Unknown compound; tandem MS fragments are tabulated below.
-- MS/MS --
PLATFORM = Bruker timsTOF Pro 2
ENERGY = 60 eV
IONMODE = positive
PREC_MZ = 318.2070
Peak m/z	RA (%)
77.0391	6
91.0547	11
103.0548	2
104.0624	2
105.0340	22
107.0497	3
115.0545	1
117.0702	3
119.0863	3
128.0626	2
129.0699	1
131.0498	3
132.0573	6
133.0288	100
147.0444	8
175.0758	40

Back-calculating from [M+H]+, 318.2070 - 1.0073 yields a neutral mass of 317.1997 Da.
13 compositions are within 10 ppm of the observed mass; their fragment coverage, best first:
C19H27NO3 +2.0 ppm, 100%
C14H28ClN5O +4.7 ppm, 69%
C12H27N7OS -0.2 ppm, 30%
C9H25F2N7O3 +3.2 ppm, 19%
Result: C19H27NO3 explains the most MS/MS signal at +2.0 ppm, RDBE 7.
Which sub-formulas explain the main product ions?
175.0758 C11H11O2+, loss of C8H17NO
147.0444 C9H7O2+, loss of C10H21NO
133.0288 C8H5O2+, loss of C11H23NO
132.0573 C9H8O+, loss of C10H20NO2
131.0498 C9H7O+, loss of C10H21NO2
119.0863 C9H11+, loss of C10H17NO3
105.0340 C7H5O+, loss of C12H23NO2; benzoyl
91.0547 C7H7+, loss of C12H21NO3
77.0391 C6H5+, loss of C13H23NO3; phenyl
The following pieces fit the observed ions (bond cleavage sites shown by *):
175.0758 *C(=O)c1cccc2c1OCC2(C)C
The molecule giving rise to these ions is C(CC)C1(O)CCN(C(=O)c2cccc3c2OCC3(C)C)CC1 (C19H27NO3).
